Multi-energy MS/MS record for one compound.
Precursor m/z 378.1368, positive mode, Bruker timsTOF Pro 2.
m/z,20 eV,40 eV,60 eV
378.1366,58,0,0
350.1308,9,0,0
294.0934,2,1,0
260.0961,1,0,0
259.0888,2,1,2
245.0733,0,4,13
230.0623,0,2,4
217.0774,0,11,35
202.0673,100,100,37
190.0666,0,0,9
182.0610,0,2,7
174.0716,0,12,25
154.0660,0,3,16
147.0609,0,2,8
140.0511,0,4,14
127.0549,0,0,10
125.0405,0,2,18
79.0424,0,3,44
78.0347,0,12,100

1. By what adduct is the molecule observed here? [M+H]+
2. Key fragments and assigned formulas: 245.0733 C13H10FN2O2+; 217.0774 C12H10FN2O+; 202.0673 C12H9FNO+; 174.0716 C11H9FN+; 154.0660 C8H9FNO+; 140.0511 C7H7FNO+; 125.0405 C7H6FO+
3. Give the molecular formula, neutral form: C20H16FN5O2
4. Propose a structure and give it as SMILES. c1ccc2c(c1)nnn2CC(=O)NCc1ccc(Oc2cccnc2)c(F)c1
